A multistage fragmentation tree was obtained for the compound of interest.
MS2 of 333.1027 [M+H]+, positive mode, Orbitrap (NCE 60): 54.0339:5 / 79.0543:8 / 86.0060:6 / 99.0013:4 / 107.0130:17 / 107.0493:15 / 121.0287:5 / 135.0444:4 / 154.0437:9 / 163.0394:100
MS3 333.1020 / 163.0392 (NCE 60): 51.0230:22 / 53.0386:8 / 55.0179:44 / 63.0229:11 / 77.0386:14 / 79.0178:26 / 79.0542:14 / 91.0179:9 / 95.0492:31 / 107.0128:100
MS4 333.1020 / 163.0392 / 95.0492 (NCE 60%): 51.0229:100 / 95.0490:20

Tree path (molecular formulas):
C15H17N4O3S+, minus C6H10N4S gives C9H7O3+, minus C3O2 gives C6H7O+
Formula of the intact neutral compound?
C15H16N4O3S
Compound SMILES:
Cc1nnc(N2CC(NC(=O)c3cccc4c3OCCO4)C2)s1
